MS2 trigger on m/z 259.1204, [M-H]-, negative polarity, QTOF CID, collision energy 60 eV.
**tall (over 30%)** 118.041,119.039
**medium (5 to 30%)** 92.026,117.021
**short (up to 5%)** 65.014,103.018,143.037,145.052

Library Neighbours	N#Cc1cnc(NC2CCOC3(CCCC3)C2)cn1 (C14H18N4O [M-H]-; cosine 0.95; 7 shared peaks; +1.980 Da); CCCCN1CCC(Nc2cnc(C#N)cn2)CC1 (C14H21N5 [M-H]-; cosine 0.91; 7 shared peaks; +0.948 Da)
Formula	C13H16N4O2
Smiles	N#Cc1cnc(NC2CC(O)C23CCOCC3)cn1
Name	5-{[(1R,3R)-3-hydroxy-7-oxaspiro[3.5]nonan-1-yl]amino}pyrazine-2-carbonitrile
